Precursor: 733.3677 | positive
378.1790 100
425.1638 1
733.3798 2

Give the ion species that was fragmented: [2M+Na]+
Best-fit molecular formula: C20H25N3O3
Product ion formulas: 378.1790 C20H25N3NaO3+
Which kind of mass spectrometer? Bruker timsTOF Pro 2
Energy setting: 20/40/60 eV combined
Collision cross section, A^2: 269.3
